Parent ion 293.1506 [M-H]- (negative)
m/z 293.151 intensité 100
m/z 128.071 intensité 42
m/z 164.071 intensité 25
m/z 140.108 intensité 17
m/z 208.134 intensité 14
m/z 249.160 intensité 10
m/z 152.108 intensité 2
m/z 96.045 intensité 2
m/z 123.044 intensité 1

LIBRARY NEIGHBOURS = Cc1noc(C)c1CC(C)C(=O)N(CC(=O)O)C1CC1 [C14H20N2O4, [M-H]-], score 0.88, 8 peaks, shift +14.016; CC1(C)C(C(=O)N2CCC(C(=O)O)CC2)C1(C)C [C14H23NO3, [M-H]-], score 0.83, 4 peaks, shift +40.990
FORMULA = C15H22N2O4
FRAGMENTS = 249.160 C14H21N2O2-, 208.134 C12H18NO2-, 164.071 C9H10NO2-, 140.108 C8H14NO-, 128.071 C6H10NO2-
GROUPS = carboxylic acid; amide; piperidine
SMILES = Cc1noc(C)c1CC(C)C(=O)N1CCCCC1C(=O)O
INSTRUMENT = Bruker timsTOF Pro 2
COLLISION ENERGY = 20 eV
CCS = 170.5
